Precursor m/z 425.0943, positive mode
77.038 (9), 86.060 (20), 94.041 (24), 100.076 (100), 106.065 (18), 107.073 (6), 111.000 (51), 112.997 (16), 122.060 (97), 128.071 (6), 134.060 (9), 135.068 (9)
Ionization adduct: [M+H]+
Formula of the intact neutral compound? C19H21ClN2O5S
Identify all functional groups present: amide; aniline nitrogen; sulfonamide; benzene ring; morpholine; aryl chloride
2D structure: CN(c1ccc(OCC(=O)N2CCOCC2)cc1)S(=O)(=O)c1ccc(Cl)cc1
Instrument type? Bruker timsTOF Pro 2
Collision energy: 60 eV
CCS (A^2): 208.4
